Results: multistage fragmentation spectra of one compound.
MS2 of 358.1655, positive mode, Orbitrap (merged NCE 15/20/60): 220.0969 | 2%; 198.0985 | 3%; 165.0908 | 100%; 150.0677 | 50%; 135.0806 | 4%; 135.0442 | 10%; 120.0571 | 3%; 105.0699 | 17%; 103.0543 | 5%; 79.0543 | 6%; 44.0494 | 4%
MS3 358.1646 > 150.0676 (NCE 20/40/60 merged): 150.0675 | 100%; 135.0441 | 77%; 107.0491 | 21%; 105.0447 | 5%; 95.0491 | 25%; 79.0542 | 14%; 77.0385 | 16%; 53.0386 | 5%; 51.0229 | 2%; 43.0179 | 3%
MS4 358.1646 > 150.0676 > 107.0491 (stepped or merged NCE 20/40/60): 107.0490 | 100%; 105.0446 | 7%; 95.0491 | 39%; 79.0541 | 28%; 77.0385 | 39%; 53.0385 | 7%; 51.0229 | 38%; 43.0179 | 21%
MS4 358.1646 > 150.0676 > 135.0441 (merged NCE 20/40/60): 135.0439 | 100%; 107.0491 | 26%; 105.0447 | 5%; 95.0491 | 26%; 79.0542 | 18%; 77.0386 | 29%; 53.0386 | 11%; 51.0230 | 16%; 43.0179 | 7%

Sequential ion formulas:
C20H24NO5+ -(C11H14NO3)-> C9H10O2+ -(C2H3O)-> C7H7O+
C20H24NO5+ -(C11H14NO3)-> C9H10O2+ -(CH3)-> C8H7O2+
1. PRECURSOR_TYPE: [M+H]+
2. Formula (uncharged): C20H23NO5
3. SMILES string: COc1ccc(OC)c(C(C)NC(=O)CCc2ccc(C(=O)O)cc2)c1
4. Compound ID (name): 4-(2-{[1-(2,5-dimethoxyphenyl)ethyl]carbamoyl}ethyl)benzoic acid
